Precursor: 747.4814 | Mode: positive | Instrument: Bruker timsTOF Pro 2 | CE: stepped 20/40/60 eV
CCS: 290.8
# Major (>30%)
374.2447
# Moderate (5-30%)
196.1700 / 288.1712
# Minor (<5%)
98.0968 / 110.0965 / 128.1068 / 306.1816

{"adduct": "[2M+H]+", "formula": "C21H31N3O3", "precursor_ion": "C42H63N6O6+", "smiles": "CNC(=O)c1cccc(NC(=O)C(C)N2CCC(OC3CCCC3)CC2)c1"}
